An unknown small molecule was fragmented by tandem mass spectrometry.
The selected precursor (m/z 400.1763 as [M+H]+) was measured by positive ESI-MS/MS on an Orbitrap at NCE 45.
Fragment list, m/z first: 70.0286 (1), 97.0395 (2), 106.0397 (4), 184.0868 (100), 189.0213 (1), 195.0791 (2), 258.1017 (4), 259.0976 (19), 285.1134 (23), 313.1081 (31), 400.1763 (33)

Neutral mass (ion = [M+H]+): 400.1763 - 1.0073 = 399.1690 Da.
Of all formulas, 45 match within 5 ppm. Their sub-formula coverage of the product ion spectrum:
C15H25N7O4S +0.4 ppm, 99%
C23H21N5O2 -1.3 ppm, 100%
C14H23FN9O2P -1.5 ppm, 100%
C10H25F4N7O3S +3.6 ppm, 92%
C16H26FN7S2 +3.8 ppm, 85%
Candidate C23H21N5O2 preferred (-1.3 ppm, RDBE 16); candidates such as C14H23FN9O2P achieve the same coverage only with more heteroatom kinds.
Annotated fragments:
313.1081 C19H13N4O+, loss of morpholine (C4H9NO)
285.1134 C18H13N4+, loss of C5H9NO2
The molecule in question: N-[3-(MORPHOLINE-4-CARBONYL)PHENYL]-2-PHENYLIMIDAZO[1,2-A]PYRAZIN-3-AMINE (C23H21N5O2), SMILES O=C(c1cccc(Nc2c(-c3ccccc3)nc3cnccn23)c1)N1CCOCC1.
